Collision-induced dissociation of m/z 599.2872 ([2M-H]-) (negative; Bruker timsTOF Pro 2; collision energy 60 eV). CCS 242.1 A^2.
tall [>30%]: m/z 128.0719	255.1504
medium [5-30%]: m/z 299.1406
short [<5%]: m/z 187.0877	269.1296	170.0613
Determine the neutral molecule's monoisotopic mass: 300.1474
Molecular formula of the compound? C17H20N2O3
What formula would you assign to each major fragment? 299.1406 C17H19N2O3-; 255.1504 C16H19N2O-; 128.0719 C6H10NO2-
Translate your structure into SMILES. Cc1cn(CC(=O)N2CCC(C)(C(=O)O)C2)c2ccccc12
Molecule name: 3-methyl-1-[2-(3-methyl-1H-indol-1-yl)acetyl]pyrrolidine-3-carboxylic acid
